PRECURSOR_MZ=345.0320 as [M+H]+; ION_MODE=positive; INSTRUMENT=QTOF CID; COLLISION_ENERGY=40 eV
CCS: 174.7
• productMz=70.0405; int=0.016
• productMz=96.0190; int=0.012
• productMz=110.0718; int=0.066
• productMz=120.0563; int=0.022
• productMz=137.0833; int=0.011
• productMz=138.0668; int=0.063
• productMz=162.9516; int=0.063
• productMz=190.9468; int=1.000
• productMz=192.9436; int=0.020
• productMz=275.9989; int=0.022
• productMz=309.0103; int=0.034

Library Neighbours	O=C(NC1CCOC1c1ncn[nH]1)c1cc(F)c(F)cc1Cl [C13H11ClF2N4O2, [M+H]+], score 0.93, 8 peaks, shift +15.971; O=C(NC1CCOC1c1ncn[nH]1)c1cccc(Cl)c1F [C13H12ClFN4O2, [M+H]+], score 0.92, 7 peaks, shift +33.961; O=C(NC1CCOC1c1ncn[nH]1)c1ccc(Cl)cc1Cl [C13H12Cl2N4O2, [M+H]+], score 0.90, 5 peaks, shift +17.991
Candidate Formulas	C13H11Cl2FN4O2 (+1.2 ppm), C7H5F5N8OS (+5.8 ppm), C15H7F2N4O2P (-8.0 ppm); 144 CHNOPSFCl formulas within 10 ppm
Formula	C13H11Cl2FN4O2
Fragments	309.0103 C13H8Cl2FN4+, 190.9468 C7H2Cl2FO+, 162.9516 C6H2Cl2F+, 110.0718 C5H8N3+
Neutral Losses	H4O2 (two waters) to 309.0103
Groups	amide, benzene ring, aryl fluoride, aryl chloride
Smiles	O=C(NC1CCOC1c1ncn[nH]1)c1cc(Cl)cc(Cl)c1F
Name	3,5-dichloro-2-fluoro-N-[(2R,3S)-2-(1H-1,2,4-triazol-5-yl)oxolan-3-yl]benzamide
